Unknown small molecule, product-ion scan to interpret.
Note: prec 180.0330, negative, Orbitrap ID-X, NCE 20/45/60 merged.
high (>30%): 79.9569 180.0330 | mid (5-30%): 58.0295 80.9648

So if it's [M-H]-, the molecule itself is 180.0330 + 1.0073 = 181.0403 Da.
Note: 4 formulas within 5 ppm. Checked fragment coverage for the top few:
C6H4FN5O +1.6 ppm, 0%
C8H8ClN3 -2.2 ppm, 0%
C5H11NO4S -3.3 ppm, 100%
C6H12FNS2 +4.2 ppm, 0%
The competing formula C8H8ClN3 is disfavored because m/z 79.9569, explained by C5H11NO4S as O3S-, is not a subformula ion of it.
Final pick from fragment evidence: C5H11NO4S, at -3.3 ppm, RDBE 1.
Consistent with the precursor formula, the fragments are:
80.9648 HO3S-, loss of C5H9NO
79.9569 O3S-, loss of C5H10NO; SO3 radical anion
58.0295 C2H4NO-, loss of C3H6O3S
Parts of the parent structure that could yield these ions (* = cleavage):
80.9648 *S(=O)(=O)O
79.9569 *S(=O)(=O)O
58.0295 *NC(C)=O
These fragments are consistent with Acamprosate, C5H11NO4S (CC(=O)NCCCS(=O)(=O)O).
Which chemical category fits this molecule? Organic acids and derivatives > Organic sulfonic acids and derivatives > Organosulfonic acids and derivatives
